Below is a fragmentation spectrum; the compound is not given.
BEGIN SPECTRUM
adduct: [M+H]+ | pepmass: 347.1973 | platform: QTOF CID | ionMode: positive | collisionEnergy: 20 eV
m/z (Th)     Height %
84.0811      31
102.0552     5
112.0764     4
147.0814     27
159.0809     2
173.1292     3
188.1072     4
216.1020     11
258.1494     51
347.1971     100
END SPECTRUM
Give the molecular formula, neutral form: C19H26N2O4. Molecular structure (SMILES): Cc1cc2c(cc1C)C(C(=O)N1CCC(N(C)CC(=O)O)CC1)CO2.
